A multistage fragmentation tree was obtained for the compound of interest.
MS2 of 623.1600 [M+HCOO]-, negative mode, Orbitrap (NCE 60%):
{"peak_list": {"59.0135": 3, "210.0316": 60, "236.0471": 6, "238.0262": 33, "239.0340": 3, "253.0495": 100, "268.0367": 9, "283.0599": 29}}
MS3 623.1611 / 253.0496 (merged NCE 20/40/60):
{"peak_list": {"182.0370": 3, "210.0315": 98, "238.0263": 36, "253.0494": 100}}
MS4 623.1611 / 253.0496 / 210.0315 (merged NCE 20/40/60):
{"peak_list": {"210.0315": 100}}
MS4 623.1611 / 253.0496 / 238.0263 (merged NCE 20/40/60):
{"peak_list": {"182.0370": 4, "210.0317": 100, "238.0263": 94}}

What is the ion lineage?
C28H31O16-, minus C13H22O12 gives C15H9O4-, minus C2H3O gives C13H6O3-
C28H31O16-, minus C13H22O12 gives C15H9O4-, minus CH3 gives C14H6O4-
{"formula": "C27H30O14", "name": "damnacanthol-3-O-beta-primeveroside", "smiles": "COc1c(CO)c(OC2OC(COC3OCC(O)C(O)C3O)C(O)C(O)C2O)cc2c1C(=O)c1ccccc1C2=O"}
